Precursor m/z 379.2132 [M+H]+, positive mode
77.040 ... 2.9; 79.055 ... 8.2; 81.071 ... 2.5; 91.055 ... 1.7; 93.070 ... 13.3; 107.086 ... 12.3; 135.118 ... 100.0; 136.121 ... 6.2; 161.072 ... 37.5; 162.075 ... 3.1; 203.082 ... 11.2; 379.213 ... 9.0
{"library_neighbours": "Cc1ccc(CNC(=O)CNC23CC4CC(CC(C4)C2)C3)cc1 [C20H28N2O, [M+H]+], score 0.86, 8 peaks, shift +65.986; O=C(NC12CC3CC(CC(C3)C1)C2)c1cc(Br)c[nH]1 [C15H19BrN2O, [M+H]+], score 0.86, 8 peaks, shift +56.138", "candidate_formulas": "C19H35FO2S2 (-0.9 ppm), C22H26N4O2 (+0.9 ppm), C21H30O6 (+4.5 ppm), C16H28F2N4O4 (-5.1 ppm); 52 CHNOPSFCl formulas within 10 ppm", "formula": "C22H26N4O2", "precursor_ion": "C22H27N4O2+", "fragments": "203.082 C11H11N2O2+, 161.072 C9H9N2O+, 135.118 C10H15+, 107.086 C8H11+, 93.070 C7H9+", "groups": "nitrile; pyridine", "smiles": "C1C2CC3CC1CC(c1noc(CCc4c(C)[nH]c(=O)c(C#N)c4C)n1)(C2)C3", "instrument": "Bruker timsTOF Pro 2", "collision_energy": "40 eV", "ccs": "192.8"}
